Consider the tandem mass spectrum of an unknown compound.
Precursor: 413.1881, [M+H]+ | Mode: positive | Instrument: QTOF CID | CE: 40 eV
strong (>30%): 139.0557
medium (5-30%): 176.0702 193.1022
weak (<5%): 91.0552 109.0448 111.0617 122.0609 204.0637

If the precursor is [M+H]+, then M = 413.1881 - 1.0073 = 412.1808 Da.
Formula: C23H25FN2O4, +2.4 ppm, RDBE 12 (one of 129 candidates at 10 ppm).
Fragment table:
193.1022 C12H14FO+, loss of C11H12N2O3
176.0702 C10H10NO2+, loss of C13H16FNO2
139.0557 C8H8FO+, loss of C15H18N2O3
Rough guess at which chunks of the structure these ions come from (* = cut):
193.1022 *C(C)c1ccc(OCC2CC2)c(F)c1
176.0702 *CN1C(=O)CCOc2ccccc21
139.0557 *Oc1ccc(C(*)C)cc1F
The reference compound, C(C(=O)NC(C)c1ccc(OCC2CC2)c(F)c1)N1C(=O)CCOc2ccccc21, has the formula C23H25FN2O4.
